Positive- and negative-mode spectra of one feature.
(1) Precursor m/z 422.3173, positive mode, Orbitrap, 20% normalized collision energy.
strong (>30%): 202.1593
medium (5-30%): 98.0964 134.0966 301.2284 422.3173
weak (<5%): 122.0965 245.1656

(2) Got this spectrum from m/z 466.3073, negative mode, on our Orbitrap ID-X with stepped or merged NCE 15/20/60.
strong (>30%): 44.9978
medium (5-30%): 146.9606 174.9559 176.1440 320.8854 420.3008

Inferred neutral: 421.3100 from 422.3173 as [M+H]+; 421.3091 from 466.3073 as [M+HCOO]-
{"formula": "C27H39N3O", "fragments": "from the [M+HCOO]- precursor, 420.3008 C27H38N3O-, 176.1440 C12H18N-", "name": "Nevanimibe", "smiles": "CC(C)c1cccc(C(C)C)c1NC(=O)NCC1(c2ccc(N(C)C)cc2)CCCC1"}
